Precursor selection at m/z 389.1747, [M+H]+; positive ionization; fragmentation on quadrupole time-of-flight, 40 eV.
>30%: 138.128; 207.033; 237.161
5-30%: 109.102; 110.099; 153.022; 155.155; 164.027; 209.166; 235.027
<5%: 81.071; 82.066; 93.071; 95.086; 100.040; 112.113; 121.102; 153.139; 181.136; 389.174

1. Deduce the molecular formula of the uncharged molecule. C20H25ClN4O2
2. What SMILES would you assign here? O=C(CCc1nc(-c2ccc(Cl)cc2)no1)N1CCC2(CCNCC2)CC1
